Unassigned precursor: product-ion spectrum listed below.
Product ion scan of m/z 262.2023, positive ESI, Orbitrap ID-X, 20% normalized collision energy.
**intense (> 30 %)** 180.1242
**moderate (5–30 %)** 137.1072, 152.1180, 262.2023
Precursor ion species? [M+H]+
Molecular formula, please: C14H23N5
Please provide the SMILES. C1CCC(n2nnnc2N2CCC(C3CC3)C2)CC1
